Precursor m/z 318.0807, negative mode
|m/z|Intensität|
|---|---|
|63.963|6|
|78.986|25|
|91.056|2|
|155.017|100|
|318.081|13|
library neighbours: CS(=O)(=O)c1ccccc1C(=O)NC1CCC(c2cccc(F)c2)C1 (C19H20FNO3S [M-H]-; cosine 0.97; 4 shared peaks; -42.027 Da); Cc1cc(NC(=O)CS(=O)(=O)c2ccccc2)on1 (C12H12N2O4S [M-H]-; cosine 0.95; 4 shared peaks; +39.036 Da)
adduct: [M-H]-
formula: C16H17NO4S
smiles: COc1ccc(CNC(=O)c2ccccc2S(C)(=O)=O)cc1
instrument: Bruker timsTOF Pro 2
collision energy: stepped 20/40/60 eV
ccs: 177.1
